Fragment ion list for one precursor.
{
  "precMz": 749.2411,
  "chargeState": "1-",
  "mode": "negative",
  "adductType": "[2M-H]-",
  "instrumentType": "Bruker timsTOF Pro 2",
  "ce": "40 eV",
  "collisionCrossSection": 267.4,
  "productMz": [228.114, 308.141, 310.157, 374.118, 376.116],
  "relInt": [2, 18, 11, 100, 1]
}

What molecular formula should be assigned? C18H21N3O4S. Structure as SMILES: O=C(c1cc2ccccc2[nH]1)N1CCN(C(=O)C2CCS(=O)(=O)C2)CC1.
